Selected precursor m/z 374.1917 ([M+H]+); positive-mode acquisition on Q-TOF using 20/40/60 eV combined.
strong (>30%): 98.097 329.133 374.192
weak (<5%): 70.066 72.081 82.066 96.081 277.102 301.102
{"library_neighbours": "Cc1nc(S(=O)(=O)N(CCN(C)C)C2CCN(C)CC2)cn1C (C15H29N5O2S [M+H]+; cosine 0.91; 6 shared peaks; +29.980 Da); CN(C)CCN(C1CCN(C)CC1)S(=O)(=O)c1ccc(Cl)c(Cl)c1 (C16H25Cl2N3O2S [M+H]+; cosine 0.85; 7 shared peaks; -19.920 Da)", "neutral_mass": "373.1835", "candidate_formulas": "C17H28FN3O3S (+2.4 ppm), C17H23N7O3 (-4.9 ppm), C19H29ClFNO3 (+6.5 ppm); 65 CHNOPSFCl formulas within 10 ppm", "formula": "C17H28FN3O3S", "fragments": "329.133 C15H22FN2O3S+; 98.097 C6H12N+; 96.081 C6H10N+; 70.066 C4H8N+", "neutral_losses": "C2H7N (dimethylamine or ethylamine) to 329.133", "groups": "methoxy, tertiary amine, sulfonamide, benzene ring, piperidine, aryl fluoride", "smiles": "COc1cccc(S(=O)(=O)N(CCN(C)C)C2CCN(C)CC2)c1F"}
